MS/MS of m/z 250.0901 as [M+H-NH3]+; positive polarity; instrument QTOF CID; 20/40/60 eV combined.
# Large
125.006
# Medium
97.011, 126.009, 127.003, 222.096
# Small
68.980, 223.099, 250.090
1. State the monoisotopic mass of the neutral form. 266.1089
2. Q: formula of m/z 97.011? C5H5S+
3. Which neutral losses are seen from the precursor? CO (carbon monoxide) to 222.096
4. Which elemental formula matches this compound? C13H18N2O2S
5. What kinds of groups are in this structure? amide, thiophene
6. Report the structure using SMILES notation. Cc1cscc1C(=O)N(C)C1(C(N)=O)CCCC1
